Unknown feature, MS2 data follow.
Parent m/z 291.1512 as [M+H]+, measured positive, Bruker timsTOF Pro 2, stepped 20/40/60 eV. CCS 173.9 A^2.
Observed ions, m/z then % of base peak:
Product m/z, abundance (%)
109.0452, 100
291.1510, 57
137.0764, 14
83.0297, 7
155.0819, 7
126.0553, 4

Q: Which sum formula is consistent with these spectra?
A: C16H19FN2O2
Q: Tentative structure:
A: CC(CN1CC(c2cc(CO)on2)C1)c1ccc(F)cc1
